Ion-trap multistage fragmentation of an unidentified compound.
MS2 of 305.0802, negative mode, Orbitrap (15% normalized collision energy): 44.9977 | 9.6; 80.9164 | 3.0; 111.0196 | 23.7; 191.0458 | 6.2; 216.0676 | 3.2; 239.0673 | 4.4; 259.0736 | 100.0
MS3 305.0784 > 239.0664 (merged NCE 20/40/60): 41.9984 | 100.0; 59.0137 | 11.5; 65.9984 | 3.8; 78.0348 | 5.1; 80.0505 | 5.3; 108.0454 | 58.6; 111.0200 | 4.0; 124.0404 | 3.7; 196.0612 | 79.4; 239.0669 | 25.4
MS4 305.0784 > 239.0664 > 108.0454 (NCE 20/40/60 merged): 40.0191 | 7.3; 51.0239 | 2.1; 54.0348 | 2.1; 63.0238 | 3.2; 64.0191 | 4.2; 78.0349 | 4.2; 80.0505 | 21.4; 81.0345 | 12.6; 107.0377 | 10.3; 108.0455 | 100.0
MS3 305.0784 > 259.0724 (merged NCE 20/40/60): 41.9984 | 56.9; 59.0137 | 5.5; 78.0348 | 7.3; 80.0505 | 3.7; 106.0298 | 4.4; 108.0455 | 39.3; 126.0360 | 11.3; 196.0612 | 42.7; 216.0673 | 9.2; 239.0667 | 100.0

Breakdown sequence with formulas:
C11H14FN2O7- -(CH3FO2)-> C10H11N2O5-
C11H14FN2O7- -(CH2O2)-> C10H12FN2O5-
Which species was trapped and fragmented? [M+HCOO]-. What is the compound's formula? C10H13FN2O5. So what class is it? Nucleosides, nucleotides, and analogues > Pyrimidine nucleosides > Pyrimidine 2-deoxyribonucleosides. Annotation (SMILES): CC1(F)C(O)C(CO)OC1n1ccc(=O)[nH]c1=O.
